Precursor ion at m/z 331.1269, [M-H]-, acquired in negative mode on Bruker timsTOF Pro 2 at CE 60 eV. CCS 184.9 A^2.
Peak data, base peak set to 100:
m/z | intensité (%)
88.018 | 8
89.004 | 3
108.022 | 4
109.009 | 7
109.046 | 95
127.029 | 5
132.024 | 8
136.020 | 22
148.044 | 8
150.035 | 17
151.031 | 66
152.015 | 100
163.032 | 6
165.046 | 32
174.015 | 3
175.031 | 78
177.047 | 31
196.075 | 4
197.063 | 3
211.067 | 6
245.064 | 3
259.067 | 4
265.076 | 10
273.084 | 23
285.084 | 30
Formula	C18H18F2N2O2
Rdbe	10
Groups	amide, aniline nitrogen, benzene ring, morpholine, aryl fluoride
Smiles	Cc1cc(C(=O)Nc2cc(F)cc(N3CCOCC3)c2)ccc1F
